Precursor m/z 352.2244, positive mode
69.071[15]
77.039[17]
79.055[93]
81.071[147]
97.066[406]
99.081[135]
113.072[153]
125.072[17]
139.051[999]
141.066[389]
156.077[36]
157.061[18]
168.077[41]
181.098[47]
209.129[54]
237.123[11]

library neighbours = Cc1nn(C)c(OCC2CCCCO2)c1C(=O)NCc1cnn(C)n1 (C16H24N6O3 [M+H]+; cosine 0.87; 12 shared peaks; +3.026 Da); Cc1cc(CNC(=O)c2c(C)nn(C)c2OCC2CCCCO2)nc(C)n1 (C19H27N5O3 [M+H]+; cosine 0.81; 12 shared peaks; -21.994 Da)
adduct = [M+H]+
formula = C18H29N3O4
fragments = 141.066 C6H9N2O2+, 139.051 C6H7N2O2+, 113.072 C5H9N2O+, 97.066 C6H9O+, 81.071 C6H9+
smiles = Cc1nn(C)c(OCC2CCCCO2)c1C(=O)NCCC1(O)CCC1
instrument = Bruker timsTOF Pro 2
collision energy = 40 eV
